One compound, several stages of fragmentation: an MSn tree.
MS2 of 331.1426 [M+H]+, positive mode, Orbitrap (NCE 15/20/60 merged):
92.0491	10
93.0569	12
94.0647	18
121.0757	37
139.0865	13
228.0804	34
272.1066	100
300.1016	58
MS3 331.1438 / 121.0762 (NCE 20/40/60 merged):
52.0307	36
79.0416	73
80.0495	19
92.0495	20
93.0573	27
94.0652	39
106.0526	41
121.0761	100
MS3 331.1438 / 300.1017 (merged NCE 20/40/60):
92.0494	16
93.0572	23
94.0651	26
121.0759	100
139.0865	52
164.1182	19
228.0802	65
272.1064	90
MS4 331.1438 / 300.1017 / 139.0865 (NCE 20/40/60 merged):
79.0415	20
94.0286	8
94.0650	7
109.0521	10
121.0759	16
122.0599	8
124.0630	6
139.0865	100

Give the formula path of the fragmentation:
C13H23N4O4S+, minus C6H14N2O4S gives C7H9N2+
C13H23N4O4S+, minus CH5N gives C12H18N3O4S+
{"formula": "C13H22N4O4S", "smiles": "CCOCCNS(=O)(=O)c1cccc(N(C)CC(=O)NC)n1"}
